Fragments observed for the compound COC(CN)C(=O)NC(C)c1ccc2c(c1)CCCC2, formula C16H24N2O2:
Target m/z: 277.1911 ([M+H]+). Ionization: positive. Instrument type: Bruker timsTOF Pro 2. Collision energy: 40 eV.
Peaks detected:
intense:
159.1175 [C12H15+] / 131.0861 [C10H11+] / 117.0704 [C9H9+]
moderate:
115.0538 [C9H7+]
faint:
130.0779 [C10H10+] / 129.0707 [C10H9+] / 102.0549 [C4H8NO2+] / 91.0547 [C7H7+] / 90.0546 [C3H8NO2+]
